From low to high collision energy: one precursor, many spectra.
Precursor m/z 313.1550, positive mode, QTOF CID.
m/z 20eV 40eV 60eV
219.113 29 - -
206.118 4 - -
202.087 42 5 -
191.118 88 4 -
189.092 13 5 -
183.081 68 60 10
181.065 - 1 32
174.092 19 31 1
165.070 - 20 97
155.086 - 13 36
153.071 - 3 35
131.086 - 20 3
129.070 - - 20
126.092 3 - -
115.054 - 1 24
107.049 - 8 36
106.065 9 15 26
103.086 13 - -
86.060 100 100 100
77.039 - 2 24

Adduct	[M+H]+
Fragments	219.113 C12H15N2O2+; 202.087 C12H12NO2+; 191.118 C11H15N2O+; 189.092 C12H13O2+; 183.081 C13H11O+; 181.065 C13H9O+; 174.092 C11H12NO+; 165.070 C13H9+
Formula	C18H20N2O3
Smiles	NC(=O)CCCNC(=O)C(Oc1ccccc1)c1ccccc1
